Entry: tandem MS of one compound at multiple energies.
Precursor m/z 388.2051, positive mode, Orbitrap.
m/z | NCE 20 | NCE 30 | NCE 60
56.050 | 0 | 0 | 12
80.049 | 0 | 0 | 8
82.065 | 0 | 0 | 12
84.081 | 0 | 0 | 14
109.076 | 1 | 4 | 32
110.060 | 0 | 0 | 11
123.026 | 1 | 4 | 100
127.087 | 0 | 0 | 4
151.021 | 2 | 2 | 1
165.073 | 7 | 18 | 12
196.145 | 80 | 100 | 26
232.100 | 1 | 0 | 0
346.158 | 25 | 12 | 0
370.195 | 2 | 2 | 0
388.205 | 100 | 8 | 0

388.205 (C21H30N3O2S+) is most intense at low collision energy but is overtaken by 123.026 (C7H7S+) at high collision energy.
{"adduct": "[M+H]+", "fragments": "346.158 C18H24N3O2S+; 196.145 C10H18N3O+; 165.073 C10H13S+; 123.026 C7H7S+; 110.060 C6H8NO+; 109.076 C6H9N2+; 84.081 C5H10N+; 82.065 C5H8N+", "formula": "C21H29N3O2S", "smiles": "c1cc(CC(=O)N2CCC(c3nnc(C(C)C)o3)CC2)ccc1SC(C)C"}
